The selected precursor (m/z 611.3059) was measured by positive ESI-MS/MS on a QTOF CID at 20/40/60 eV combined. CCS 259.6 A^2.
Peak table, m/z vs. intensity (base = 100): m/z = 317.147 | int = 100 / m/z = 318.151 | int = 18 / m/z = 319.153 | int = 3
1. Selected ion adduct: [2M+Na]+
2. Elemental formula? C15H22N2O4
3. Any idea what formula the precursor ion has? C30H44N4NaO8+
4. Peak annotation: 317.147 C15H22N2NaO4+
